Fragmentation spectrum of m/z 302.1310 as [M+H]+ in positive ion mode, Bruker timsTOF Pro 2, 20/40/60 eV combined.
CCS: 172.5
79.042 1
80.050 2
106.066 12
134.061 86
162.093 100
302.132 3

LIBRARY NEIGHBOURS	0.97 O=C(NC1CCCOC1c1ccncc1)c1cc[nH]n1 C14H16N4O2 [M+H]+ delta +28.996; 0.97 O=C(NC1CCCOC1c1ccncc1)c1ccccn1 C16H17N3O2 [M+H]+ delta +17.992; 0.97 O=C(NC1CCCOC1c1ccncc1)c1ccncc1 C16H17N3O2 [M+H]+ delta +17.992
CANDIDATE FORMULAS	C16H16FN3O2 (+3.5 ppm), C11H22F2NO4P (-5.7 ppm), C11H17ClFN7 (+6.4 ppm); 34 CHNOPSFCl formulas within 10 ppm
FORMULA	C16H16FN3O2
NAME	5-fluoro-N-[(2R,3S)-2-(pyridin-4-yl)oxan-3-yl]pyridine-3-carboxamide
SMILES	c1ncc(F)cc1C(=O)NC1CCCOC1c1ccncc1
